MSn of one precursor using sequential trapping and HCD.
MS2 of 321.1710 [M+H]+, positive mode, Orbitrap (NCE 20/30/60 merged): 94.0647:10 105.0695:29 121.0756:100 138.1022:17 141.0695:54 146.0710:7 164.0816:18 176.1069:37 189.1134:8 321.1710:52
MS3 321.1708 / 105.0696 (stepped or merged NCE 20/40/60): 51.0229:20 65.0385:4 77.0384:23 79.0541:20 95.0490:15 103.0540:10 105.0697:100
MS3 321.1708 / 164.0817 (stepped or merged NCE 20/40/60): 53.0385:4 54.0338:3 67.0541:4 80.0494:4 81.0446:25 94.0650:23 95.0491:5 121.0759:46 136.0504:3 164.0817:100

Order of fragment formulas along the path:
C19H21N4O+, minus C11H11N gives C8H10N3O+
Question: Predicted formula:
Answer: C19H20N4O
Question: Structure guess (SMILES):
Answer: c1cccc2c(CNC(=O)NC3CCn4nccc4C3)cccc12
